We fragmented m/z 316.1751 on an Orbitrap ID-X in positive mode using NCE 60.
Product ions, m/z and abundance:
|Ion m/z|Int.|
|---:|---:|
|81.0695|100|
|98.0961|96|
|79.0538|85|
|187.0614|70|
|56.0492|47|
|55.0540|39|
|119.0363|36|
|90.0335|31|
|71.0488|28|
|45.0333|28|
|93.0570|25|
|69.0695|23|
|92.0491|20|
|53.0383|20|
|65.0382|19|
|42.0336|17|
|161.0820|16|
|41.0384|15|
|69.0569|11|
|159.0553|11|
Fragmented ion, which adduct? [M+H]+. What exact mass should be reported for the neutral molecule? 315.1695. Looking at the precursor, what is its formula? C16H22N5O2+. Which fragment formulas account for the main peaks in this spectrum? 187.0614 C9H7N4O+, 98.0961 C6H12N+, 81.0695 C6H9+, 79.0538 C6H7+, 55.0540 C4H7+. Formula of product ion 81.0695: C6H9+. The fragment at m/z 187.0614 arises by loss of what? C7H15NO. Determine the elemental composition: C16H21N5O2. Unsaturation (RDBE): 9. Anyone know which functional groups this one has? methoxy, urea, benzene ring. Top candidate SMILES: C1(CCOC)(CNC(=O)Nc2cccc(-n3ccnn3)c2)CC1.
